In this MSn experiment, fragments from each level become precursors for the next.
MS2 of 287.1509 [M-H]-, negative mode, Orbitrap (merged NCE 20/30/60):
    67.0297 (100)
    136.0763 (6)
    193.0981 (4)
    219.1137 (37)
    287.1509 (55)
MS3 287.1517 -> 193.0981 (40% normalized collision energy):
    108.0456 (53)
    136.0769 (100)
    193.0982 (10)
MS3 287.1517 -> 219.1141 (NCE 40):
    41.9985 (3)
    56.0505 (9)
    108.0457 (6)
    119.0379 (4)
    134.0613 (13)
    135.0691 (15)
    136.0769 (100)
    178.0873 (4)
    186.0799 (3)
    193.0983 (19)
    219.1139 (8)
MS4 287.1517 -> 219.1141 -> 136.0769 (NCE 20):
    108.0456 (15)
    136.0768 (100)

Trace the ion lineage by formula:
C15H19N4O2- -(C5H6N2)-> C10H13N2O2-
C15H19N4O2- -(C3H4N2)-> C12H15N2O2- -(C4H5NO)-> C8H10NO-
Give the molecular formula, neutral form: C15H20N4O2. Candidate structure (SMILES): CCc1[nH]c(=O)c(C(=O)N(C)CCn2cccn2)cc1C.
